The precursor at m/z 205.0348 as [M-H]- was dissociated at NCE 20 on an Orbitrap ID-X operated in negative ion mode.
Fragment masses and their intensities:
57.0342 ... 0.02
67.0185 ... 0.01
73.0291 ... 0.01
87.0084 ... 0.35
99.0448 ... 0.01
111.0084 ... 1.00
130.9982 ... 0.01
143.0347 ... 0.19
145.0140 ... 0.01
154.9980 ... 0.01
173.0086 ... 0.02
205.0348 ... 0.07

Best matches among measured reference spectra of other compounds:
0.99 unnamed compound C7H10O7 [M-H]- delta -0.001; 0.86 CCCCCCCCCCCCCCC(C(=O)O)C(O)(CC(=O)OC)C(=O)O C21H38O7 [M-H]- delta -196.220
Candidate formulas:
C8H9ClF2N2 (-0.8 ppm), C6H5F3N4O (+2.6 ppm), C7H10O7 (-2.8 ppm), C8H11FO3S (+3.8 ppm)
Write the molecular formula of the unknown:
C7H10O7
What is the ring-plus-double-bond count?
3
Class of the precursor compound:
Carboxylic acids and derivatives / Tricarboxylic acids and derivatives
Structure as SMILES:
COC(=O)C(O)(CC(=O)O)CC(=O)O
Name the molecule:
3-Hydroxy-3-(methoxycarbonyl)pentanedioic acid
